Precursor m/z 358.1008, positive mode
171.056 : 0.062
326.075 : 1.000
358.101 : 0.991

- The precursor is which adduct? [M+H]+
- Formulas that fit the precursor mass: C18H13F2N3O3 (+2.9 ppm), C15H20ClN3O3S (+6.0 ppm), C10H21Cl2N7OS (+8.4 ppm); 104 CHNOPSFCl formulas within 10 ppm
- Best-fit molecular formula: C18H13F2N3O3
- Assign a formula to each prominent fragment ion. 326.075 C17H10F2N3O2+; 171.056 C10H7N2O+
- Neutral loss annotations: CH4O (methanol) to 326.075
- Proposed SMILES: COC(=O)c1cc(NC(=O)c2ccc(-n3cccn3)cc2)c(F)cc1F
- MS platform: Bruker timsTOF Pro 2
- CE: 20 eV
- Collision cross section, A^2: 172.8
